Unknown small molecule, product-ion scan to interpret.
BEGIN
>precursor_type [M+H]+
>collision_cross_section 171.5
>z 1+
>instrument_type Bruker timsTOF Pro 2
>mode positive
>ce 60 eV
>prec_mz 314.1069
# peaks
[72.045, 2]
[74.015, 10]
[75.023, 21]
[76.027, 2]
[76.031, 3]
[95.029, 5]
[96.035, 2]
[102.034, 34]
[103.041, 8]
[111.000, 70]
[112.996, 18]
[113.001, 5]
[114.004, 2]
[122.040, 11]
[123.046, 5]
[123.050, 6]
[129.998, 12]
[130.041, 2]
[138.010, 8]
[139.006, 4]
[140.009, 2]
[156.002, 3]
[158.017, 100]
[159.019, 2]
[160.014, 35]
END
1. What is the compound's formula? C14H17ClFN3O2
2. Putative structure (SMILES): N(C)(CC(=O)NC1CC1)C(=O)CNc1ccc(Cl)cc1F
